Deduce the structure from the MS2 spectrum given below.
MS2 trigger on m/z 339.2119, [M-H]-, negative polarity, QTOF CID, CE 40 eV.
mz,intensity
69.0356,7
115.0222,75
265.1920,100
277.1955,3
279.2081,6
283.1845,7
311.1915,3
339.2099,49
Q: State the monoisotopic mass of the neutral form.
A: 340.2184
Q: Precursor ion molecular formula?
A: C18H31N2O2S-
Q: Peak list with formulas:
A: 283.1845 C15H27N2OS-, 279.2081 C16H27N2O2-, 265.1920 C15H25N2O2-, 115.0222 C5H7OS-, 69.0356 C4H5O-
Q: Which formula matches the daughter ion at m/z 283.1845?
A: C15H27N2OS-
Q: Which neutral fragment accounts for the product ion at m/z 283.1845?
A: C3H4O
Q: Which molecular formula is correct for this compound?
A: C18H32N2O2S
Q: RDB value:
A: 4
Q: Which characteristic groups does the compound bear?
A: amide; alcohol; tertiary amine; thioether; piperidine
Q: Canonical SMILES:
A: O=C(NC1CCN(CC2CCCCC2)CC1)C1(O)CCSCC1
Q: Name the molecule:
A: N-[1-(cyclohexylmethyl)piperidin-4-yl]-4-hydroxythiane-4-carboxamide
